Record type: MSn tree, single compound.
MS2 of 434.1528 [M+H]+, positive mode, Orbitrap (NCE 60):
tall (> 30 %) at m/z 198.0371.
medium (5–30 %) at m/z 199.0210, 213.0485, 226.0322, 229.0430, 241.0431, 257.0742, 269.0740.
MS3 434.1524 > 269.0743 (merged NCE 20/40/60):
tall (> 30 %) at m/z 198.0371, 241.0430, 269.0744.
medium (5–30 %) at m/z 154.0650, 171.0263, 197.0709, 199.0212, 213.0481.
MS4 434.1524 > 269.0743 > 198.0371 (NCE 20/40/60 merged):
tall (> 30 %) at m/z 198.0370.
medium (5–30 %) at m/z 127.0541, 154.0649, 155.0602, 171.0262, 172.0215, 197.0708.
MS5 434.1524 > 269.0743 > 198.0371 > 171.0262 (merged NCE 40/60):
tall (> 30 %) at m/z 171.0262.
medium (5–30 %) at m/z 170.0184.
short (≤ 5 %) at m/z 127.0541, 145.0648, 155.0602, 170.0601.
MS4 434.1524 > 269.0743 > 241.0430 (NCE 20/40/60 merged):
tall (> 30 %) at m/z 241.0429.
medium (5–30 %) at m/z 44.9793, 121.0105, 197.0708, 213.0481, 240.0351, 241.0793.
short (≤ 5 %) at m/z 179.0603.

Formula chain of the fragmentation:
C24H24N3O3S+ -(C9H11NO2)-> C15H13N2OS+ -(C3H5NO)-> C12H8NS+ -(CHN)-> C11H7S+
C24H24N3O3S+ -(C9H11NO2)-> C15H13N2OS+ -(C2H4)-> C13H9N2OS+
FORMULA	C24H23N3O3S
SMILES	C(NC(=O)COc1cccc(C)c1)c1ccc2c(c1)Sc1ncccc1C(=O)N2CC
NAME	N-[(6-ETHYL-5-OXO-5,6-DIHYDROPYRIDO[2,3-B][1,5]BENZOTHIAZEPIN-9-YL)METHYL]-2-(3-METHYLPHENOXY)ACETAMIDE
